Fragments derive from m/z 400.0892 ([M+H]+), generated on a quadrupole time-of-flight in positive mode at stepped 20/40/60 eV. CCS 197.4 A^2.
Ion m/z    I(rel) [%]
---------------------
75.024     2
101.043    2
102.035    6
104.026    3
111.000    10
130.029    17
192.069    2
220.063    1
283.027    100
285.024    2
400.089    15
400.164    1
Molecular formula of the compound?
C20H18ClN3O2S
Peak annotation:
283.027 C15H8ClN2O2+, 130.029 C8H4NO+, 111.000 C6H4Cl+, 102.035 C7H4N+
Connectivity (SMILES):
O=C(NC1CCSCC1)c1ccccc1-c1nc(-c2cccc(Cl)c2)no1
Which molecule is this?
2-[3-(3-chlorophenyl)-1,2,4-oxadiazol-5-yl]-N-(thian-4-yl)benzamide
